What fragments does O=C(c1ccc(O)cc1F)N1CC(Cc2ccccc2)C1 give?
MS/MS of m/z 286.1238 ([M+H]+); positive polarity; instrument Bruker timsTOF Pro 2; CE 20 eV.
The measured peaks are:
91.0548 4; 131.0860 31; 139.0194 60; 148.1123 9; 156.0462 6; 168.0460 2; 286.1241 100
CCS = 164.7
